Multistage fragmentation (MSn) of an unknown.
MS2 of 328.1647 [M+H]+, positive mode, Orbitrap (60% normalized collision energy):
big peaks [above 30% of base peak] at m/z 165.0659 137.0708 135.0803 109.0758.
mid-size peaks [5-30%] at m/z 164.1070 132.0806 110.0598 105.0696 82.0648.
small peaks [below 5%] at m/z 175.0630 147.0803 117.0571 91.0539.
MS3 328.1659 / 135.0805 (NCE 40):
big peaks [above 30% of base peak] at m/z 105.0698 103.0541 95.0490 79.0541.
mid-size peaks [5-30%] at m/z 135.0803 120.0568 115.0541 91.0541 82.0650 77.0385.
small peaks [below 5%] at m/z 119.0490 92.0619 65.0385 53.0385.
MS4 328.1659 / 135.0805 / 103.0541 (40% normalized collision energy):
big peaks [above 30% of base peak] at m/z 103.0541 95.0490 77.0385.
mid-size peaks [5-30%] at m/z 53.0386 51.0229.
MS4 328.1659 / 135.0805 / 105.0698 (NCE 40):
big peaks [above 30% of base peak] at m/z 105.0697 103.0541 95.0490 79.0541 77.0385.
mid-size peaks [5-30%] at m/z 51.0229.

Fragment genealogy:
C18H22N3O3+, minus C9H11N3O2 gives C9H11O+, minus CH4O gives C8H7+
C18H22N3O3+, minus C9H11N3O2 gives C9H11O+, minus CH2O gives C8H9+
FORMULA	C18H21N3O3
SMILES	COc1cccc2c1CCN(C(=O)Nc1c(C)ccn(C)c1=O)C2
